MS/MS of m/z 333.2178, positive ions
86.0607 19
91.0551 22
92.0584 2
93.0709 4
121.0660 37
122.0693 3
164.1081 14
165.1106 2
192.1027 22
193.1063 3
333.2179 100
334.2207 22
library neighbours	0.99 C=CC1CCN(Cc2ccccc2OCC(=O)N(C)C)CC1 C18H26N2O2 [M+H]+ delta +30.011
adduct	[M+H]+
neutral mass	332.2100
candidate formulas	C12H28N8OS (-0.5 ppm), C19H28N2O3 (+1.6 ppm), C17H30F2N2S (+2.2 ppm); 18 CHNOPSFCl formulas within 10 ppm
formula	C19H28N2O3
smiles	CC1CN(Cc2ccccc2OCC(=O)N(C)C)CC2(CCC2)O1
instrument	Bruker timsTOF Pro 2
collision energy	20/40/60 eV combined
ccs	177.4
